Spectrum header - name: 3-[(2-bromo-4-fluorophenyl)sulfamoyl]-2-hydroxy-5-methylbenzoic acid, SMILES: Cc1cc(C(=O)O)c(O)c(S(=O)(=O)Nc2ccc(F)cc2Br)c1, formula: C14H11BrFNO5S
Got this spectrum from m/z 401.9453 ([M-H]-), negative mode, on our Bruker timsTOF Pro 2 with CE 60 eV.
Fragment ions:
strong (>30%): 78.919 [Br-] 106.043 [C7H6O-] 122.038 [C7H6O2-]
medium (5-30%): 150.033 166.065
weak (<5%): 107.017 107.052 166.028 166.070 182.060 199.050
CCS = 172.6
